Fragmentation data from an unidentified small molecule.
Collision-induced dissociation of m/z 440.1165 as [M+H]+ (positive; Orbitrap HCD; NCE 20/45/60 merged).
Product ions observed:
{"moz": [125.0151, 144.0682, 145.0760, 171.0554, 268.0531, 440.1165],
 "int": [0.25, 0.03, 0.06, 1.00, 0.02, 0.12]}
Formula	C26H18ClN3O2
Smiles	O=C(Nc1ccc2ncccc2c1)C(=O)c1cn(Cc2ccc(Cl)cc2)c2ccccc12
Name	Entasobulin
